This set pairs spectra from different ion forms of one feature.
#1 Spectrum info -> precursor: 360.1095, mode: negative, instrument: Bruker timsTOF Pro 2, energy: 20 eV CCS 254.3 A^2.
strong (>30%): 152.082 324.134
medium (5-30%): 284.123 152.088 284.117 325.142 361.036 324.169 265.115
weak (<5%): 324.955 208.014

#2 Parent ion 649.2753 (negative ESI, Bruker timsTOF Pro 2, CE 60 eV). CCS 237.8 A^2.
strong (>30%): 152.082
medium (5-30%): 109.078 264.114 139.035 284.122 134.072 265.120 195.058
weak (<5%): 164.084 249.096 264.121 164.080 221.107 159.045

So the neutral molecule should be 325.1401 from 360.1095 as [M+Cl]-; 325.1413 from 649.2753 as [2M-H]-.
{"formula": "C16H18F3N3O", "fragments": "from the [M+Cl]- precursor, 325.142 C16H18F3N3O-, 324.134 C16H17F3N3O-, 284.123 C16H15FN3O-, 152.088 C9H11FN-, 152.082 C7H10N3O-", "smiles": "c1c(CCC)n[nH]c1C(=O)NCC(c1ccccc1)C(F)(F)F"}
